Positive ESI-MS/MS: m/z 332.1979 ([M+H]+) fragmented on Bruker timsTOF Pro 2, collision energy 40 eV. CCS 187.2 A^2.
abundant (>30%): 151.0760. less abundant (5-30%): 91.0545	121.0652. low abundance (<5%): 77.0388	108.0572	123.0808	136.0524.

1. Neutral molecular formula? C18H25N3O3
2. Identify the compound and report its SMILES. COc1cc(CNc2nnc(CC3CCCCC3)o2)cc(OC)c1
3. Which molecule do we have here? 5-(cyclohexylmethyl)-N-[(3,5-dimethoxyphenyl)methyl]-1,3,4-oxadiazol-2-amine
